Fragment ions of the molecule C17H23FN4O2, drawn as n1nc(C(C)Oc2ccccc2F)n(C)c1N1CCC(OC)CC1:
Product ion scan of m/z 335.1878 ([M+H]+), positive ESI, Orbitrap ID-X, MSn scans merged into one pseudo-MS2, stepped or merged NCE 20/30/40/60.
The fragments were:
**medium (5 to 30%)** 56.0494 [C3H6N+],82.0651 [C5H8N+],112.0869 [C5H10N3+],127.0978 [C5H11N4+],138.1025,139.0978 [C6H11N4+],140.0818,153.1134 [C7H13N4+],155.1053,163.0979 [C8H11N4+],165.1135 [C8H13N4+],193.1449 [C10H17N4+],209.1399 [C10H17N4O+],223.1556 [C11H19N4O+]
**large (over 30%)** 224.1633,335.1882 [C17H24FN4O2+]
